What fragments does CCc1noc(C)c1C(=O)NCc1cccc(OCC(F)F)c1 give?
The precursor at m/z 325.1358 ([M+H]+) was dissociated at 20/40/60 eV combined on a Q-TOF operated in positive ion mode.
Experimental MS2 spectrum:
Minor:
78.0460 [C6H6+] 79.0540 [C6H7+]
Moderate:
77.0385 [C6H5+] 91.0542 [C7H7+] 107.0492 [C7H7O+] 138.0553 [C7H8NO2+] 325.1363 [C16H19F2N2O3+]
Major:
171.0623 [C9H9F2O+]
